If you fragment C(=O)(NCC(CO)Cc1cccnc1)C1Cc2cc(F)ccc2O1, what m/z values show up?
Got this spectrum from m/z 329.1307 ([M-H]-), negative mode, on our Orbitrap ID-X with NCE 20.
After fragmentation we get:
30-100%: 329.131
5-30%: 137.040	162.036
0-5%: 72.045	163.020
